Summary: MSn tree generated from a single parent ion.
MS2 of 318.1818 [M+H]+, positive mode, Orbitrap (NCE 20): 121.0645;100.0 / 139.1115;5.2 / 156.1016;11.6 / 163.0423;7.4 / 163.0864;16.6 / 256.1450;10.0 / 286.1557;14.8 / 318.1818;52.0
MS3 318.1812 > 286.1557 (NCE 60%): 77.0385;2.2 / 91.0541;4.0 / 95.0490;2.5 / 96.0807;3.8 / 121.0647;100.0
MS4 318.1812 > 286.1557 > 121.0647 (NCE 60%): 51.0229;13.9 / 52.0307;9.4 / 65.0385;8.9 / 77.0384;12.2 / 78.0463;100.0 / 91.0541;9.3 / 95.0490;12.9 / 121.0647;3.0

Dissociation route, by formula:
C17H24N3O3+ -(CH4O)-> C16H20N3O2+ -(C8H11N3O)-> C8H9O+
Formula	C17H23N3O3
Smiles	COCC1(c2nc(Cc3ccc(OC)cc3)no2)CCNCC1
